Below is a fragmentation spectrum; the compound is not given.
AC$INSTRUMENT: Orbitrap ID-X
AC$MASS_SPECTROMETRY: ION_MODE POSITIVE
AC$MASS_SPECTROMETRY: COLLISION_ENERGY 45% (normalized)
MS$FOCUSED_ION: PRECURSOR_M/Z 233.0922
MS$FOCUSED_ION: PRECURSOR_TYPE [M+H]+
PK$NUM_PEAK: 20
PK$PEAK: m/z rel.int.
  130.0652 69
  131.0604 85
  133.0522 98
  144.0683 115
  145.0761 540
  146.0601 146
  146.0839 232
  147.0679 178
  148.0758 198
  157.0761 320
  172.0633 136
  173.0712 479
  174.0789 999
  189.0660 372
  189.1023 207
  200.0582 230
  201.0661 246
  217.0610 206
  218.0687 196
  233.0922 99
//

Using [M+H]+, the arithmetic 233.0922 - 1.0073 gives 232.0849 Da for M.
7 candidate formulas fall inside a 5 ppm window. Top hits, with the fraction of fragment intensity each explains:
C12H12N2O3 +0.6 ppm, 100%
C10H14F2N2S +1.5 ppm, 13%
C9H16ClF3O +3.2 ppm, 0%
C8H16F3O2P +4.0 ppm, 0%
C7H13ClN6O +4.3 ppm, 9%
Peak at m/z 174.0789: consistent with C10H10N2O+ from C12H12N2O3, impossible for C10H14F2N2S.
Highest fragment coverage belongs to C12H12N2O3, which deviates by +0.6 ppm and has RDBE 8.
Explained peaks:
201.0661 C11H9N2O2+, loss of methanol (CH4O)
189.0660 C10H9N2O2+, loss of C2H4O
174.0789 C10H10N2O+, loss of C2H3O2
173.0712 C10H9N2O+, loss of C2H4O2
157.0761 C10H9N2+, loss of C2H4O3
146.0839 C9H10N2+, loss of C3H3O3
145.0761 C9H9N2+, loss of C3H4O3
Substructures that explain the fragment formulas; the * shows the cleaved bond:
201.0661 *c1ccccc1-n1ncc(C(=O)O)c1C
189.0660 *c1ccccc1-n1ncc(C(=O)O)c1*
157.0761 *c1ccccc1-n1ncc(*)c1C
Everything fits 1-(2-methoxyphenyl)-5-methyl-1H-pyrazole-4-carboxylic acid, C12H12N2O3, SMILES c1ccc(-n2ncc(C(=O)O)c2C)c(OC)c1.
